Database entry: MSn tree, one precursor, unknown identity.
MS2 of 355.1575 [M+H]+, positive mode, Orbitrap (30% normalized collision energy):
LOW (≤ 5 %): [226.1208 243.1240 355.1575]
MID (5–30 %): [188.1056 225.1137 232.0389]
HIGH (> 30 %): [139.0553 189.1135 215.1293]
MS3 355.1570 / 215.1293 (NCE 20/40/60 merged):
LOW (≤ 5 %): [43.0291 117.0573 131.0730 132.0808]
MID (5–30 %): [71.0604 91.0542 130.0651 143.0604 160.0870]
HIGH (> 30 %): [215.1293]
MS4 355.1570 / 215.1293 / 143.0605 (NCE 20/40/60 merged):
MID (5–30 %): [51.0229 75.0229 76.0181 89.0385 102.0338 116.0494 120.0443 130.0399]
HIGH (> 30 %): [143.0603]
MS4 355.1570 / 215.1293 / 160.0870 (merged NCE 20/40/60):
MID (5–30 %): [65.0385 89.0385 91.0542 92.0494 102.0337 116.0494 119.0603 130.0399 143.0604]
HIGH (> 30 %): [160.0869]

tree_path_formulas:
C19H20FN4O2+, minus C7H5FO2 gives C12H15N4+, minus C3H8N2 gives C9H7N2+
C19H20FN4O2+, minus C7H5FO2 gives C12H15N4+, minus C3H5N gives C9H10N3+
formula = C19H19FN4O2
smiles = CCc1nc(-c2ccccc2NC(=O)C(C)Oc2ccccc2F)n[nH]1
